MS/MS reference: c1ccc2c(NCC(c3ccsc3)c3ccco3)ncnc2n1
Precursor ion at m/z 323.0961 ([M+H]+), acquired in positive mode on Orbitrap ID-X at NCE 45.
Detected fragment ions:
323.0961 38 C17H15N4OS+
255.0699 69 C13H11N4S+
238.0434 30 C13H8N3S+
228.0591 75
177.0368 173 C10H9OS+
160.0742 543 C8H8N4+
159.0664 999 C8H7N4+
159.0262 59 C10H7S+
149.0418 235 C9H9S+
147.0664 290 C7H7N4+
135.0261 80 C8H7S+
134.0183 71 C8H6S+
132.0557 21 C7H6N3+
131.0478 139 C7H5N3+
116.0619 43
115.0541 347
